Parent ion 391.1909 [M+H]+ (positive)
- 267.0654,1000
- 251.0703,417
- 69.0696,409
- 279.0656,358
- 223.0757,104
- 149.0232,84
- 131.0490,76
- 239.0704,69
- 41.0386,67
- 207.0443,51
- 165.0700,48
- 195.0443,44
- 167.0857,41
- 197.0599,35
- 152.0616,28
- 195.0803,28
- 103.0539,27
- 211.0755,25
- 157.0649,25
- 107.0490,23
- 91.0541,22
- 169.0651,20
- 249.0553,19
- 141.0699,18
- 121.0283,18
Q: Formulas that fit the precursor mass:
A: C12H25F3N6O5 (-0.6 ppm), C25H26O4 (+1.3 ppm), C13H29F3N6S2 (-2.8 ppm); 47 CHNOPSFCl formulas within 5 ppm
Q: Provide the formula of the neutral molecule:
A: C25H26O4
Q: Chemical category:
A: Phenylpropanoids and polyketides > Isoflavonoids > Isoflav-2-enes
Q: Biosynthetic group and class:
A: Shikimates and Phenylpropanoids / Isoflavonoids
Q: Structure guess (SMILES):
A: CC(C)=CCc1cc(-c2coc3c(CC=C(C)C)c(O)ccc3c2=O)ccc1O
Q: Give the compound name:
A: Erysubin f
Q: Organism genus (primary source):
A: Erythrina
Q: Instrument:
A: Orbitrap ID-X
Q: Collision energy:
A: NCE 60%
